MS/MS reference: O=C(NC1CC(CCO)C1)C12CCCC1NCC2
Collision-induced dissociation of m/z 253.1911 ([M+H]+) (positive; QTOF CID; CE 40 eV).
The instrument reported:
110.0970/999 C7H12N+
82.0653/111 C5H8N+
81.0700/72 C6H9+
93.0704/23 C7H9+
95.0858/20 C7H11+
CCS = 166.7
